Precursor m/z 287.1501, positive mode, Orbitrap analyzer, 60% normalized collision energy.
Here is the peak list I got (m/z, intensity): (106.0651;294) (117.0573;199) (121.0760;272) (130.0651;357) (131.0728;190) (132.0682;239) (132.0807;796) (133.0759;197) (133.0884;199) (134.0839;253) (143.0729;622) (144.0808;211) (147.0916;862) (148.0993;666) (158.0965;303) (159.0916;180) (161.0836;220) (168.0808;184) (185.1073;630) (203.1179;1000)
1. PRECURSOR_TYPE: [M+H]+
2. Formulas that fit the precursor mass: C15H18N4O2 (-0.5 ppm), C8H15FN10O (+4.9 ppm), C12H24F2O3S (+4.9 ppm); 14 CHNOPSFCl formulas within 5 ppm
3. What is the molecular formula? C15H18N4O2
4. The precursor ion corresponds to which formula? C15H19N4O2+
5. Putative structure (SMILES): c1cc2c(cc1NC(C)c1nc(C)no1)CCCC(=O)N2
